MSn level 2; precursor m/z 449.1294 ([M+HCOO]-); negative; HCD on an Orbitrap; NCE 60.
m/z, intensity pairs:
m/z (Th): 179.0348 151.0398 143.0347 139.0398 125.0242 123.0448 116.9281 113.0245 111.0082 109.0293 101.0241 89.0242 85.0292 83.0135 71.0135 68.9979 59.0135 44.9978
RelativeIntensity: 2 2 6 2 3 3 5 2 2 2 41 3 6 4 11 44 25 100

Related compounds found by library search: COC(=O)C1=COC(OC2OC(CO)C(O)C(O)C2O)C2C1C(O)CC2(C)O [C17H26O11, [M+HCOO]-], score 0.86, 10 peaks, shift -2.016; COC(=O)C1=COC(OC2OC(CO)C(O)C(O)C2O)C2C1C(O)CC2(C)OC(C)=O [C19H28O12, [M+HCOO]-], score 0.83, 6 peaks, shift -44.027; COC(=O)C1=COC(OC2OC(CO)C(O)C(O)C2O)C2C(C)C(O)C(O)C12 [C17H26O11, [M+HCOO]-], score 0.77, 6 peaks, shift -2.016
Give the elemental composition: C17H24O11
Do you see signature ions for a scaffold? 59.0135 = acetate or sugar cross-ring ion
npclassifier: Terpenoids / Monoterpenoids
Detected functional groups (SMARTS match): ester; alcohol; methoxy; glycoside
Identified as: Theviridoside
2D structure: COC(=O)C1=COC(OC2OC(CO)C(O)C(O)C2O)C2C(CO)=CCC12O
Family-level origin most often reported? Apocynaceae
